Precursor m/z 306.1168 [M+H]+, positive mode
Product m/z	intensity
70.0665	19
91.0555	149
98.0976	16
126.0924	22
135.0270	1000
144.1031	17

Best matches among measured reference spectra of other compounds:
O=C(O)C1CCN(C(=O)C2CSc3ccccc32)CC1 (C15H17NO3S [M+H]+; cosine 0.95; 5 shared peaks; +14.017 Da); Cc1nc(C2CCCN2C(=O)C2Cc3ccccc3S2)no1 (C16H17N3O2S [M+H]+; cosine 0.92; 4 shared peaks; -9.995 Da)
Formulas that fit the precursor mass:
C11H14F3N5O2 (-1.4 ppm), C7H21FN5O3PS (+2.8 ppm), C16H19NO3S (+3.1 ppm); 38 CHNOPSFCl formulas within 10 ppm
What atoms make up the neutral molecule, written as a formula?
C16H19NO3S
Motif-indicating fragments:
91.0555 = benzyl/tropylium
Moieties:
carboxylic acid, amide, thioether, benzene ring
Give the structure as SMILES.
CC(CN(C(=O)C1CSc2ccccc21)C1CC1)C(=O)O
MS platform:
Bruker timsTOF Pro 2
Energy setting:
40 eV
CCS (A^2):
165.3
